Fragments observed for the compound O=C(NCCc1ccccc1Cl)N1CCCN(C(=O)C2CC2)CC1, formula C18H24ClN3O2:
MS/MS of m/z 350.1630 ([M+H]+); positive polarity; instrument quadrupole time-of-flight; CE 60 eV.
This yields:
69.0335 337 C4H5O+
73.0762 80 C3H9N2+
84.0806 241 C5H10N+
99.0917 70 C5H11N2+
101.1077 999 C5H13N2+
103.0547 106 C8H7+
126.0919 132 C7H12NO+
127.0873 298 C6H11N2O+
CCS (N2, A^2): 173.6
